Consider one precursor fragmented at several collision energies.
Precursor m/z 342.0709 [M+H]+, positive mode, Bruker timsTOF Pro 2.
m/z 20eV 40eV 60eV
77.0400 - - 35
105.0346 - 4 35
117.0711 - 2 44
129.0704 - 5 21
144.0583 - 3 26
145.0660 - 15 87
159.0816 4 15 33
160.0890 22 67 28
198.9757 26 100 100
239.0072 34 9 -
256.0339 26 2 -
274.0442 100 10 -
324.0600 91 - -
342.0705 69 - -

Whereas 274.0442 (C11H17BrNO2+) is the most intense fragment under gentle conditions, 198.9757 (C8H8BrO+) prevails under harsh ones.
Main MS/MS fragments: 324.0600 C15H19BrNO2+, 274.0442 C11H17BrNO2+, 256.0339 C11H15BrNO+, 239.0072 C11H12BrO+, 198.9757 C8H8BrO+, 160.0890 C11H12O+, 159.0816 C11H11O+, 145.0660 C10H9O+
Suggest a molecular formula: C15H20BrNO3
Please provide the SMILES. COc1ccc(CC(CO)CNC(=O)C2CC2)cc1Br
